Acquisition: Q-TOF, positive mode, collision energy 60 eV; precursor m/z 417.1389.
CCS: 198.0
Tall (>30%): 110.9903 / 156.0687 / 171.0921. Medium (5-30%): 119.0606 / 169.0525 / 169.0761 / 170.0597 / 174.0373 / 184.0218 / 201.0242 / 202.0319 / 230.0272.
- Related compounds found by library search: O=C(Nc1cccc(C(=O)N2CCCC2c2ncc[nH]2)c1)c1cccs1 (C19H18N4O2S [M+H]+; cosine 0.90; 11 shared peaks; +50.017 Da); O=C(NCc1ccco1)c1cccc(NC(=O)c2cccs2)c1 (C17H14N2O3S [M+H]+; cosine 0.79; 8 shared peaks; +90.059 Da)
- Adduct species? [M+H]+
- Best-fit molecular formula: C23H20N4O2S
- Output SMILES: c1ccc2[nH]c(C3CCCN3C(=O)c3cccc(NC(=O)c4cccs4)c3)nc2c1
